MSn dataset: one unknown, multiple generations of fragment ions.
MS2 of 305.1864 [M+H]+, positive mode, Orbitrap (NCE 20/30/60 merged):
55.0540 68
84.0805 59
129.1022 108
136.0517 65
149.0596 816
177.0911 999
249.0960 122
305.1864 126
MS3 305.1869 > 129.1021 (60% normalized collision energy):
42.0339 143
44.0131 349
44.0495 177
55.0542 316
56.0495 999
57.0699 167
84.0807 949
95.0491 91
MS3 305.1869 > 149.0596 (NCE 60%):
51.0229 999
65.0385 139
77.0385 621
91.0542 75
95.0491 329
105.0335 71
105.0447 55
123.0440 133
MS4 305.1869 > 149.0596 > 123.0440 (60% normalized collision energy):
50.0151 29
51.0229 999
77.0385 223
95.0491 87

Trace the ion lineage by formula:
C17H25N2O3+ -(C11H12O2)-> C6H13N2O+
C17H25N2O3+ -(C8H16N2O)-> C9H9O2+ -(C2H2)-> C7H7O2+
{"formula": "C17H24N2O3", "smiles": "CCC(NC(=O)C1CCCNC1)c1ccc2c(c1)OCCO2"}
